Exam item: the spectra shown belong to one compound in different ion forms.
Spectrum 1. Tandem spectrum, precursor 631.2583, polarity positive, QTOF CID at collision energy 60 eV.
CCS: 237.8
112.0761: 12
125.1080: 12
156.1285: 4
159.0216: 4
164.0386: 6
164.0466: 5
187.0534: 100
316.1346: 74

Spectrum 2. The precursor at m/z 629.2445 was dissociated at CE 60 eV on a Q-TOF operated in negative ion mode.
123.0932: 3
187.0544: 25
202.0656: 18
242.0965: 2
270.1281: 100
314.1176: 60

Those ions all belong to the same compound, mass 315.1255 from 631.2583 as [2M+H]+; 315.1259 from 629.2445 as [2M-H]-.
{"formula": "C13H21N3O4S", "fragments": "from the [2M-H]- precursor, 314.1176 C13H20N3O4S-; 270.1281 C12H20N3O2S-; 202.0656 C7H12N3O2S-; 187.0544 C7H11N2O2S-; 123.0932 C7H11N2-", "smiles": "C1(C(=O)O)CCN(S(=O)(=O)c2c(C)nn(CC)c2C)CC1"}
